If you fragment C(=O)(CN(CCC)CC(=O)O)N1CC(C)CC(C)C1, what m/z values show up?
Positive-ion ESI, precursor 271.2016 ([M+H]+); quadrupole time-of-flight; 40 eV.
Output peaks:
strong (30-100%): 102.0922 [C5H12NO+], 130.0872 [C6H12NO2+]
medium (5-30%): 86.0975 [C5H12N+], 88.0400 [C3H6NO2+], 102.0560 [C4H8NO2+], 114.1284 [C7H16N+], 126.1289 [C8H16N+]
weak (0-5%): 72.0814 [C4H10N+], 112.1129 [C7H14N+]
